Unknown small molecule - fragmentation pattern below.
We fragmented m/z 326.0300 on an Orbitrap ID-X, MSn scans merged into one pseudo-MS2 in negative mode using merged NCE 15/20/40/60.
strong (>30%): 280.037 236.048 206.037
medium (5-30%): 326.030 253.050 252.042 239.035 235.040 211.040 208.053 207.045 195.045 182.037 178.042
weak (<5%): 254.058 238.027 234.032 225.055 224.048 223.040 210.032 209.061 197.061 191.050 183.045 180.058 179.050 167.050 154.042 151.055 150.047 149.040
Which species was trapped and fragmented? [M-H]-. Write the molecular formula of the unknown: C16H9NO7. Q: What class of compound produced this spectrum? Phenanthrenes and derivatives. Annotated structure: O=C(O)c1cc2c(c3c1c([N+](=O)[O-])cc1ccc(O)cc13)OCO2. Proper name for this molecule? Aristolochic acid C.
